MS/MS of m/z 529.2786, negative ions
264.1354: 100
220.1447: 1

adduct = [2M-H]-
formula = C13H19N3O3
rdbe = 6
smiles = Cc1cc(C)n(CCCNC(=O)C2CC2C(=O)O)n1
instrument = Bruker timsTOF Pro 2
collision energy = 20 eV
ccs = 230.0
